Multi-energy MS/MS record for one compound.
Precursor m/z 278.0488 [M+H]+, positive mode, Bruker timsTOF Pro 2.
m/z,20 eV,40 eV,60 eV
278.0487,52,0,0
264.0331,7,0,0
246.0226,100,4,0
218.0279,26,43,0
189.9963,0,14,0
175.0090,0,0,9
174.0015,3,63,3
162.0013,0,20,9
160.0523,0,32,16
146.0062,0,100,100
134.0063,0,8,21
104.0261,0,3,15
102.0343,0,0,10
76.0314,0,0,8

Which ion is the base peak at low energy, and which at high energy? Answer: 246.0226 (C12H8NO3S+) and 146.0062 (C8H4NS+), respectively.
1. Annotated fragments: 246.0226 C12H8NO3S+, 218.0279 C11H8NO2S+, 189.9963 C9H4NO2S+, 174.0015 C9H4NOS+, 162.0013 C8H4NOS+, 146.0062 C8H4NS+, 104.0261 C7H4O+
2. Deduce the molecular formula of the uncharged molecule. C13H11NO4S
3. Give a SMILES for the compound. COC(=O)c1nc(-c2ccc3c(c2)OCCO3)cs1
